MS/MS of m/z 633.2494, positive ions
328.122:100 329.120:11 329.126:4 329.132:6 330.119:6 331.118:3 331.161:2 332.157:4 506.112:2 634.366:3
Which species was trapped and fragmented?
[2M+Na]+
Formula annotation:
C14H19N5OS
Which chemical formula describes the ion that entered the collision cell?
C28H38N10NaO2S2+
Which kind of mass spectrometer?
Bruker timsTOF Pro 2
CE:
20 eV
Collision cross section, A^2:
241.9
